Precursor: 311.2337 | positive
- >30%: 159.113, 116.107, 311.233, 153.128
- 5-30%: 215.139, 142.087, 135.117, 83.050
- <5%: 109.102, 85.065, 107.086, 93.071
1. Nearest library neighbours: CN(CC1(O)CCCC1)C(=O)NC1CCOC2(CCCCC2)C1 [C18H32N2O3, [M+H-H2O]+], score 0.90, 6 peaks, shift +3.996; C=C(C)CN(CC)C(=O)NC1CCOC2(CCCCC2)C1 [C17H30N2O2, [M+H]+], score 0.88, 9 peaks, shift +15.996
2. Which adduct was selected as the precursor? [M+H]+
3. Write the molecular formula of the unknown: C17H30N2O3
4. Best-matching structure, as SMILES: C1COC2(CCCCC2)CC1NC(=O)N(C)C1CCOCC1
5. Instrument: Bruker timsTOF Pro 2
6. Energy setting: 20 eV
